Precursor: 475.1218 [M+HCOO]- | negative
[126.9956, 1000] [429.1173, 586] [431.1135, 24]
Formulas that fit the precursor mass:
C21H23ClN4O2S (+1.3 ppm), C17H28ClFO7S (+1.8 ppm), C10H26Cl2F2N8O2S (-2.0 ppm), C17H21F2N4O5P (+4.3 ppm), C16H20F6N4OS (-6.1 ppm); 251 CHNOPSFCl formulas within 10 ppm
Candidate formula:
C21H23ClN4O2S
What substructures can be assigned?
amide; benzene ring; piperidine; thiophene; pyrimidine; aryl chloride
Putative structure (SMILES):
CC(CNC(=O)C1CCCN(c2ncnc3sccc23)C1)Oc1ccc(Cl)cc1
Instrument:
Bruker timsTOF Pro 2
CE:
20 eV
Collision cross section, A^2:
212.2
